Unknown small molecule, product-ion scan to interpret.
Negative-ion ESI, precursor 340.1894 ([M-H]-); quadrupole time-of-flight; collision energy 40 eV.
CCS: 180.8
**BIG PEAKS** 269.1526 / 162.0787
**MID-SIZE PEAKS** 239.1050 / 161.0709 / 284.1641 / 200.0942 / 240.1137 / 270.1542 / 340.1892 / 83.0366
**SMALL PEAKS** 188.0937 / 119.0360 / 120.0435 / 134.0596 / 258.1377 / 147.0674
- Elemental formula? C17H23N7O
- Present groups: aniline nitrogen, pyrimidine
- Tentative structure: CCc1nnc(CC2CCC(Nc3c(C)c(C)nc4ncnn34)C2)o1
